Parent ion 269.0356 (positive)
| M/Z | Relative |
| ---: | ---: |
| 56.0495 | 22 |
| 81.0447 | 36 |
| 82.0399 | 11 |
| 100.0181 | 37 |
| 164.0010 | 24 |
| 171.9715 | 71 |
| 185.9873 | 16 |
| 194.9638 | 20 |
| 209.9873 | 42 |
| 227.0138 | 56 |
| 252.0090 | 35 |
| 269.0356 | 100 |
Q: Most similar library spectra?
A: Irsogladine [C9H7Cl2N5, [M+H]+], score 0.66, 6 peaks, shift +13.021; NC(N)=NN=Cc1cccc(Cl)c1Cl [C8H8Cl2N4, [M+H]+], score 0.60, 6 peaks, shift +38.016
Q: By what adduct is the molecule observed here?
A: [M+H]+
Q: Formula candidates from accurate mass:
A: C11H10Cl2N4 (+0.3 ppm), C11H9ClF4O (+1.9 ppm), C7H11ClFN4O2P (-3.3 ppm), C8H11Cl2FN4O (-4.0 ppm); 22 CHNOPSFCl formulas within 5 ppm
Q: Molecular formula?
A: C11H10Cl2N4
Q: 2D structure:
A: CNc1cc(-c2cccc(Cl)c2Cl)nc(N)n1
Q: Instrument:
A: Orbitrap ID-X, MSn scans merged into one pseudo-MS2
Q: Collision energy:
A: NCE 20/40/60 merged
